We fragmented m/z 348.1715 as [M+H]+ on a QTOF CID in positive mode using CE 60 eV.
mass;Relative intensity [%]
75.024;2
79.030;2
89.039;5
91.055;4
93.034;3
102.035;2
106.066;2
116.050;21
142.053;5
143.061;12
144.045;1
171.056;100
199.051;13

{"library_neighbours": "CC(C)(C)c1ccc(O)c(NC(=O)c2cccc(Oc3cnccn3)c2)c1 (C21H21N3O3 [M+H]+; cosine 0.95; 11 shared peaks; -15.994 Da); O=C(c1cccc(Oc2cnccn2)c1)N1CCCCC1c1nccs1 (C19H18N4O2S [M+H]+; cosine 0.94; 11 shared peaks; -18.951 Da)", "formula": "C21H21N3O2", "smiles": "Cc1cccc(C(C)C)c1NC(=O)c1cccc(Oc2cnccn2)c1"}
